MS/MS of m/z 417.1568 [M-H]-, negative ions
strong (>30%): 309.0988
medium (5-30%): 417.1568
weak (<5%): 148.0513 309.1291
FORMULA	C23H22N4O4
FRAGMENTS	309.0988 C16H13N4O3-
SMILES	C1CN(C(=O)c2ccc(CNC(=O)OCc3ccccc3)cc2)Cc2nc[nH]c(=O)c21
INSTRUMENT	Orbitrap ID-X
COLLISION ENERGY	NCE 20%
